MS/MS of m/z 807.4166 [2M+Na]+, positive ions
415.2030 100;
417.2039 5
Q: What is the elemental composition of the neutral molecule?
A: C21H32N2O3S
Q: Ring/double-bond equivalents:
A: 7
Q: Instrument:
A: Bruker timsTOF Pro 2
Q: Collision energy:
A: 60 eV
Q: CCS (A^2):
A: 277.4
